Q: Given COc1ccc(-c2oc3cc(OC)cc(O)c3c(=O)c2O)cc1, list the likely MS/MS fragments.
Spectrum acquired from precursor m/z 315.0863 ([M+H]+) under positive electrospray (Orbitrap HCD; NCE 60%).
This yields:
intense: 121.0642, 167.0334 [C8H7O4+], 229.0491, 243.0646 [C14H11O4+], 244.0725, 271.0598 [C15H11O5+], 272.0677 [C15H12O5+], 300.0620 [C16H12O6+]
moderate: 135.0435 [C8H7O2+], 315.0857 [C17H15O6+]
